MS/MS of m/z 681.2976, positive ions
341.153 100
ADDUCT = [2M+H]+
FORMULA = C17H17FN6O
PRECURSOR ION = C34H35F2N12O2+
INSTRUMENT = Bruker timsTOF Pro 2
COLLISION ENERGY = 20 eV
CCS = 247.0
